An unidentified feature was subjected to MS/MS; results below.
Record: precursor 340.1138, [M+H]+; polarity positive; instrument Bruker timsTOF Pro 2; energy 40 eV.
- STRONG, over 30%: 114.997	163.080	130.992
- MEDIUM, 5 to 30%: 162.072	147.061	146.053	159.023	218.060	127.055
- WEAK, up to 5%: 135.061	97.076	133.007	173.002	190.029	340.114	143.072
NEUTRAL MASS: 339.1053
FRAGMENTS: 162.072 C10H9FN+, 147.061 C10H8F+, 146.053 C10H7F+, 135.061 C9H8F+, 114.997 C3H3N2OS+
FORMULA: C15H18FN3O3S
RDBE: 8
GROUPS: alcohol; sulfonamide; benzene ring; pyrrolidine; pyrazole; aryl fluoride
SMILES: O=S(=O)(c1ccnn1CC)N1CC(O)CC1c1cccc(F)c1
